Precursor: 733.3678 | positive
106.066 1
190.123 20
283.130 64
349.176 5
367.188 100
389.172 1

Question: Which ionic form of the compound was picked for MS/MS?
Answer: [2M+H]+
Question: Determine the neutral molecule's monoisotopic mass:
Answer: 366.1804
Question: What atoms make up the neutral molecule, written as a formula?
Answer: C19H22N6O2
Question: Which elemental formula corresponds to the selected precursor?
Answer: C38H45N12O4+
Question: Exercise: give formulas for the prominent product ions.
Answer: 367.188 C19H23N6O2+; 283.130 C14H15N6O+; 190.123 C12H16NO+
Question: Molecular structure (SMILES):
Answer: CCC(C)C(=O)Nc1cccc(CNC(=O)c2nc3nccc(C)n3n2)c1
Question: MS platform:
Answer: Bruker timsTOF Pro 2
Question: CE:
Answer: 40 eV
Question: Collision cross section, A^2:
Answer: 257.8
